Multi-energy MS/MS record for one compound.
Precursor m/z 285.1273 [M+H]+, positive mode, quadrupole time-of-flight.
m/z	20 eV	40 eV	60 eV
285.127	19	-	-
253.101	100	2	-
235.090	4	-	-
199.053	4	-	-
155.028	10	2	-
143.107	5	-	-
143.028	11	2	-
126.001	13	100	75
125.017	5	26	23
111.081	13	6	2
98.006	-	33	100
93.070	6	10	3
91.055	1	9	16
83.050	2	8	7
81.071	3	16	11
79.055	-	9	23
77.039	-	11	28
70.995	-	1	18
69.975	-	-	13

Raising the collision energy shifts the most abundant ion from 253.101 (C12H17N2O2S+) to 98.006 (C4H4NS+).
{"fragments": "253.101 C12H17N2O2S+; 143.028 C5H7N2OS+; 126.001 C5H4NOS+; 125.017 C5H5N2S+; 111.081 C7H11O+; 98.006 C4H4NS+; 93.070 C7H9+; 91.055 C7H7+", "formula": "C13H20N2O3S", "smiles": "COCC(NC(=O)c1cc(C)sn1)C1CCOCC1"}
